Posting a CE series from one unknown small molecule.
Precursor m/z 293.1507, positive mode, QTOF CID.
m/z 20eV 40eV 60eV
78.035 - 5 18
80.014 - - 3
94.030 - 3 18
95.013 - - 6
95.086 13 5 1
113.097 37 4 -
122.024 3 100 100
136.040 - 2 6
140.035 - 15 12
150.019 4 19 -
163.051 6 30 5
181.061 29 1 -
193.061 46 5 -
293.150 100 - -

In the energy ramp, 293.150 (C15H21N2O4+) starts as the base peak and 122.024 (C6H4NO2+) ends as it.
1. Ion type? [M+H]+
2. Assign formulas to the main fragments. 193.061 C9H9N2O3+; 181.061 C8H9N2O3+; 163.051 C8H7N2O2+; 150.019 C7H4NO3+; 122.024 C6H4NO2+; 113.097 C7H13O+; 95.086 C7H11+; 94.030 C5H4NO+
3. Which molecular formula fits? C15H20N2O4
4. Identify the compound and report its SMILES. C1COCCC1CCN(C)C(=O)c1ccc(C(=O)O)cn1
